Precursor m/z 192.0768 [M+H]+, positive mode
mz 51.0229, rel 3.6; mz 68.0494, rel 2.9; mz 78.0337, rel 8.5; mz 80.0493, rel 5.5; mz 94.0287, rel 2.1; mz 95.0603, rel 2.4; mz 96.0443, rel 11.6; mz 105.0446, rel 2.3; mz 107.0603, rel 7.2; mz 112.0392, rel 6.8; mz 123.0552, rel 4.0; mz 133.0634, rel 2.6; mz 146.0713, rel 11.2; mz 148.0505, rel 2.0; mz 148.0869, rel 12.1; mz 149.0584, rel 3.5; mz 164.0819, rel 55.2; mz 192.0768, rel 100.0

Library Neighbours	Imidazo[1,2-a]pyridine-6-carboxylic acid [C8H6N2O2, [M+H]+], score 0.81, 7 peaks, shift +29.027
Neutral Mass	191.0695
Formula	C9H9N3O2
Fragments	164.0819 C8H10N3O+, 149.0584 C7H7N3O+, 148.0869 C8H10N3+, 146.0713 C8H8N3+
Neutral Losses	CO (carbon monoxide) to 164.0819, CO2 (carbon dioxide) to 148.0869, CH2O2 (formic acid (or H2O + CO)) to 146.0713
Smiles	Cc1nn(C)c2ncc(C(=O)O)cc12
Instrument	Orbitrap ID-X, MSn scans merged into one pseudo-MS2
Collision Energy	NCE 20/40/45/60 merged
